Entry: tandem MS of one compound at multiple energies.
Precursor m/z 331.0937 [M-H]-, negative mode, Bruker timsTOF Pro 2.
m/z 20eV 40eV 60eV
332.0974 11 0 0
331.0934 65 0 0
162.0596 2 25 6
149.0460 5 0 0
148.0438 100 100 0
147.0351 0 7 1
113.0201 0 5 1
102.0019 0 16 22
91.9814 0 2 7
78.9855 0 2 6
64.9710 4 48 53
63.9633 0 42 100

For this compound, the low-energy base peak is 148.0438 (C5H10NO2S-) and the high-energy base peak is 63.9633 (O2S-).
fragments: 162.0596 C6H12NO2S-, 148.0438 C5H10NO2S-, 102.0019 C3H4NOS-, 64.9710 HO2S-, 63.9633 O2S-
formula: C14H18F2N2O3S
smiles: O=C(NCCS(=O)(=O)NCC1CCC1)c1cc(F)cc(F)c1
